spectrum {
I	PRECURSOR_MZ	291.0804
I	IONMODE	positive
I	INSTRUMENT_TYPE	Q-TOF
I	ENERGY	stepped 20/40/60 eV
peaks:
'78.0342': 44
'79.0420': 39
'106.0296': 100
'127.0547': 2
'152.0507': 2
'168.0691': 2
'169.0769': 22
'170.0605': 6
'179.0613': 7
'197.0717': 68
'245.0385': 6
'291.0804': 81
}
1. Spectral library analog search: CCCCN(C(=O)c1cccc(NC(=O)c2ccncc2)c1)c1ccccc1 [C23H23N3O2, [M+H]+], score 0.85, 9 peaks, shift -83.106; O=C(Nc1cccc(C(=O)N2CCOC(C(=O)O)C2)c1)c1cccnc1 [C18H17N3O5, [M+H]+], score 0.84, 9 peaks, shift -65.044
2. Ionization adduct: [M+H]+
3. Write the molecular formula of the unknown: C14H14N2O3S
4. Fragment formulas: 197.0717 C12H9N2O+; 106.0296 C6H4NO+; 78.0342 C5H4N+
5. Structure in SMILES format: CCS(=O)(=O)c1ccccc1NC(=O)c1cccnc1
6. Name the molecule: N-[2-(ethanesulfonyl)phenyl]pyridine-3-carboxamide
